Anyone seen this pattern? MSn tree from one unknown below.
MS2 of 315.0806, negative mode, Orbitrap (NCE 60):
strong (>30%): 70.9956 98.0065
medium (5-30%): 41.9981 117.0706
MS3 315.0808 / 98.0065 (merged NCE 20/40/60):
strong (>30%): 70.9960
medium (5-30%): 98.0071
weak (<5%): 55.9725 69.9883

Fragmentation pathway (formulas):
C16H15N2O3S-, minus C12H11NO3 gives C4H4NS-
Question: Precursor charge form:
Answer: [M-H]-
Question: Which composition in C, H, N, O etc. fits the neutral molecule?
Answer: C16H16N2O3S
Question: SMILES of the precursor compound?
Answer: Cc1ncsc1C(=O)N1CC(C(=O)O)C(c2ccccc2)C1
